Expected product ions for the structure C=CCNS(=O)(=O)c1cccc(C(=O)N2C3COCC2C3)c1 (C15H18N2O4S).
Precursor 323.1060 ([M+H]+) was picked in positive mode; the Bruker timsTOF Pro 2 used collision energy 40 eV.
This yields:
strong (>30%): 105.0340 [C7H5O+] 121.0288 168.9960 [C7H5O3S+]
medium (5-30%): 77.0387 [C6H5+] 93.0339 [C6H5O+] 102.0344 [C7H4N+] 104.0261 [C7H4O+] 115.0547 116.0614 120.0210 184.0071 [C7H6NO3S+] 224.0384 [C10H10NO3S+]
